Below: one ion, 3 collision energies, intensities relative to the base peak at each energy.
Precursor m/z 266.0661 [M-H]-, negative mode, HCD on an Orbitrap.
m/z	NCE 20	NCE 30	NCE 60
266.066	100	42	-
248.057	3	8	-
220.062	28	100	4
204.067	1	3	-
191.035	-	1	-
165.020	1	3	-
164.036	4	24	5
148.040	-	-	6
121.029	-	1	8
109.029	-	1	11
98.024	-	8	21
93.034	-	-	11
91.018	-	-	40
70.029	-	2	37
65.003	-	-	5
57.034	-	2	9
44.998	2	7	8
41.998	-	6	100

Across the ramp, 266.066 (C12H12NO6-) is the base peak at the low end and 41.998 (CNO-) at the high end.
Key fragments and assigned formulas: 220.062 C11H10NO4-; 164.036 C8H6NO3-; 109.029 C6H5O2-; 98.024 C4H4NO2-; 93.034 C6H5O-; 91.018 C6H3O-; 70.029 C3H4NO-; 41.998 CNO-. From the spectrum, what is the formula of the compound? C12H13NO6. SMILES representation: C1Oc2ccc(C(=O)NCC(C)(O)C(=O)O)cc2O1.
